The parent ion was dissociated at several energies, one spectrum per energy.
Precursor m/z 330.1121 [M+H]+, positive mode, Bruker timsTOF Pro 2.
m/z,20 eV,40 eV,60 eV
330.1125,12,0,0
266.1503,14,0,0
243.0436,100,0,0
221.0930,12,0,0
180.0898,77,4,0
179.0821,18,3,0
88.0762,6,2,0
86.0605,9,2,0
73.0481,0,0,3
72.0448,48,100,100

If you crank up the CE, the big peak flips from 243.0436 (C9H11N2O4S+) to 72.0448 (C3H6NO+).
{"formula": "C13H19N3O5S", "smiles": "CN(C)C(=O)Oc1cccc(NS(=O)(=O)N2CCOCC2)c1"}
